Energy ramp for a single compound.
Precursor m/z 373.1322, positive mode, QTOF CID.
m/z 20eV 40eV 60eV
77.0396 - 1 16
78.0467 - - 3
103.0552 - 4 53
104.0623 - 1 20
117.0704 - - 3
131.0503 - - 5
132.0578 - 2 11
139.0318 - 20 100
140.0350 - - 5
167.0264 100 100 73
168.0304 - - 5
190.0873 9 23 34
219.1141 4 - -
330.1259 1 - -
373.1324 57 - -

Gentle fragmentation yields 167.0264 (C9H8ClO+) as the main ion, while stronger fragmentation makes 139.0318 (C8H8Cl+) the main ion.
Ion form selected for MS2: [M+H]+. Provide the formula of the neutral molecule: C20H21ClN2O3. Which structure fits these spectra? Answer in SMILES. O=C(NCc1cc(Cl)cc2c1OCC2)c1cc2c([nH]c1=O)CCCCC2.
